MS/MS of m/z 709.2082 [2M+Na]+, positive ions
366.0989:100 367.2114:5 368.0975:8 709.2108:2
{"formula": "C15H21NO6S", "fragments": "366.0989 C15H21NNaO6S+", "instrument": "Bruker timsTOF Pro 2", "collision_energy": "20 eV", "ccs": "264.3"}
